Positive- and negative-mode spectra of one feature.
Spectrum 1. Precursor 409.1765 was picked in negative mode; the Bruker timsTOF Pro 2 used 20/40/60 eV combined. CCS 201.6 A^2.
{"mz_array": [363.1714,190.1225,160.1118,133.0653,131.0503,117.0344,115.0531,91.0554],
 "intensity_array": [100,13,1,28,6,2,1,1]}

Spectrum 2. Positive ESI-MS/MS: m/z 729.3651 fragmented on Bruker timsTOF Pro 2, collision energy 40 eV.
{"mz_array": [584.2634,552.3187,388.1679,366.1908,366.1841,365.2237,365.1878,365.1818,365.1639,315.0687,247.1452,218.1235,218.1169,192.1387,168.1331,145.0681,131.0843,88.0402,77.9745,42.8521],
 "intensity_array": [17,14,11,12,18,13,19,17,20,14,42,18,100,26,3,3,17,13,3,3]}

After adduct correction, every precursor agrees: 364.1783 from 409.1765 as [M+HCOO]-, 364.1789 from 729.3651 as [2M+H]+.
Q: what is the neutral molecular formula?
C22H24N2O3
Write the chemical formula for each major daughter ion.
from the [M+HCOO]- precursor, 363.1714 C22H23N2O3-, 190.1225 C12H16NO-, 133.0653 C9H9O-, 131.0503 C9H7O-
What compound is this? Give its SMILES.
O=C(NCc1coc2ccccc12)N1CCOC(CCc2ccccc2)C1
